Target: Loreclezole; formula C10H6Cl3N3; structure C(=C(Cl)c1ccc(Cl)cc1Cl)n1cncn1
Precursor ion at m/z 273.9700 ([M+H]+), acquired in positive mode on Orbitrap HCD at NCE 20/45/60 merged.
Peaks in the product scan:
M/Z: 70.0398 169.9687 183.9719 192.9378 195.9491 204.0328 204.9379 237.9942 273.9712
intensity: 18 45 4 3 20 3 12 6 100
assignment: [C2H4N3+] [C8H4Cl2+] - - - [C10H7ClN3+] [C8H4Cl3+] [C10H6Cl2N3+] [C10H7Cl3N3+]
